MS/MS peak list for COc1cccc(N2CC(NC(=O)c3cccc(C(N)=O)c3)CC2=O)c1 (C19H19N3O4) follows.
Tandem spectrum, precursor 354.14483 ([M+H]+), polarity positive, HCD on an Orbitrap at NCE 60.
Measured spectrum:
Product m/z	abundance
130.06520	0.20
131.07295	0.23
134.06006	0.13
146.06009	0.07
147.06786	0.45
160.07571	0.11
162.09134	1.00
190.08633	0.57
